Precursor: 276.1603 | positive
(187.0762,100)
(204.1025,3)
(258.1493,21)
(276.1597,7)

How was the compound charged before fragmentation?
[M+H]+
Formulas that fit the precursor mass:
C16H21NO3 (+3.2 ppm), C11H22ClN5O (+6.3 ppm), C9H18FN7O2 (+8.8 ppm); 11 CHNOPSFCl formulas within 10 ppm
Suggest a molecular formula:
C16H21NO3
Parent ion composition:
C16H22NO3+
Can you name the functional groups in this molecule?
amide, alcohol, benzene ring, furan
Any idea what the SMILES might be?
CCC(O)CNC(=O)c1oc2c(C)ccc(C)c2c1C
Instrument:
Bruker timsTOF Pro 2
Energy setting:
20 eV
